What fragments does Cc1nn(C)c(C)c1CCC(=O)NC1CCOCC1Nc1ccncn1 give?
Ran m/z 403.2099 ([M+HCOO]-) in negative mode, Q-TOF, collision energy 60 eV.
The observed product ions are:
S over 30%	193.110, 120.057, 94.042
M 5 to 30%	146.073
W up to 5%	163.086, 146.076, 122.070, 107.061, 93.046
Ion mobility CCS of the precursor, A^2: 194.6
